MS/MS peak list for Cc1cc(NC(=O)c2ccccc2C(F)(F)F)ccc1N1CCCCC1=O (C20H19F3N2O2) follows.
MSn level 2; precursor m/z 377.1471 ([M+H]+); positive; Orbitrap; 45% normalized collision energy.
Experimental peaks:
82.0650	3
130.0287	2
147.0803	5
173.0209	10
187.0991	2
188.1070	14
238.0666	5
256.0765	2
258.0726	3
278.0795	3
293.1089	2
317.1283	8
319.1244	11
337.1344	100
357.1406	32
377.1471	7
